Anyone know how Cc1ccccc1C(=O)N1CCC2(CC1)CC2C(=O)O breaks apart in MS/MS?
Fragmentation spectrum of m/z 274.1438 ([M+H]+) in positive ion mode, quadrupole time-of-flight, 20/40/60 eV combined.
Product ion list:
strong (>30%): 91.0543 [C7H7+] 119.0496 [C8H7O+]
medium (5-30%): 256.1338 [C16H18NO2+] 274.1444 [C16H20NO3+]
weak (<5%): 65.0388 [C5H5+]
Collision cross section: 163.5
